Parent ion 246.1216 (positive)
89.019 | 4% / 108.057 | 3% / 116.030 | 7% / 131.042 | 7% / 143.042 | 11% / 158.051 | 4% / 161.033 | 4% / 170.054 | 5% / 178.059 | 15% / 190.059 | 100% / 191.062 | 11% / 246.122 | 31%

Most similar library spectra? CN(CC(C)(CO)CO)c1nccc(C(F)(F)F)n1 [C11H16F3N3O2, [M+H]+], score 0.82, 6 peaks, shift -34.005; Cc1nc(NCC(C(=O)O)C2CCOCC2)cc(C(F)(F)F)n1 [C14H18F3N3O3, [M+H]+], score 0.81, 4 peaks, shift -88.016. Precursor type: [M+H-H2O]+. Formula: C11H16F3N3O. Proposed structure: Cc1cc(C(F)(F)F)nc(NCC(O)CCC)n1. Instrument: Bruker timsTOF Pro 2. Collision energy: 20/40/60 eV combined. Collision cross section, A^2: 149.9.
